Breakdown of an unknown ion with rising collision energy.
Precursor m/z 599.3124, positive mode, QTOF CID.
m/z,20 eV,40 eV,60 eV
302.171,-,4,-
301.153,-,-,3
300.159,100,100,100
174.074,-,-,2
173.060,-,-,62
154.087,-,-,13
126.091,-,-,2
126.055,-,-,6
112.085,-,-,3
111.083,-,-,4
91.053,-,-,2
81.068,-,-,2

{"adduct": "[2M+H]+", "formula": "C18H21NO3", "smiles": "Cc1cc2occ(C(=O)N3CCC4(CCOC4)C3)c2cc1C"}
